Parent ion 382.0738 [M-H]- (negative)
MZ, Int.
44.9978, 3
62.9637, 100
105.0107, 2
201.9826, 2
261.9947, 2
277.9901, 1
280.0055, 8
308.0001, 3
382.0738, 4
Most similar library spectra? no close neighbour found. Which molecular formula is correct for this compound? C15H24Cl2NO4P. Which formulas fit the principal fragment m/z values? 280.0055 C10H13Cl2NO2P-, 62.9637 O2P-. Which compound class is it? Benzene and substituted derivatives / Halobenzenes. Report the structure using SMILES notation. CCOC(OCC)P(=O)(O)CCCNCc1ccc(Cl)c(Cl)c1. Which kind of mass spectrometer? Orbitrap ID-X. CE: 45% (normalized).
